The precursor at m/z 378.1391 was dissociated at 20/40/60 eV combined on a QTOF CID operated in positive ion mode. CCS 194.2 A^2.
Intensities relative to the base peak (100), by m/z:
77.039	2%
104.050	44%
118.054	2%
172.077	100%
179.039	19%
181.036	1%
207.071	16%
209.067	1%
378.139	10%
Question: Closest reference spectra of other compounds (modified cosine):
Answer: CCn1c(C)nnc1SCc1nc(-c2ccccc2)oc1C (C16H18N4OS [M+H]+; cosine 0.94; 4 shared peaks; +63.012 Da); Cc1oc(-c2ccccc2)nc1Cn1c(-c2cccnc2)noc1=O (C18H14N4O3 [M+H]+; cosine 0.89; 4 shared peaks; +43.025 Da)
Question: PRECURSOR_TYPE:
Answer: [M+H]+
Question: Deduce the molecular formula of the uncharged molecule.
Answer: C20H19N5OS
Question: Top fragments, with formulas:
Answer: 207.071 C9H11N4S+, 179.039 C7H7N4S+, 172.077 C11H10NO+
Question: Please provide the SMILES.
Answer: CCn1c(SCc2nc(-c3ccccc3)oc2C)nnc1-c1ccncc1
Question: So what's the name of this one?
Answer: 4-(4-ethyl-5-{[(5-methyl-2-phenyl-1,3-oxazol-4-yl)methyl]sulfanyl}-4H-1,2,4-triazol-3-yl)pyridine
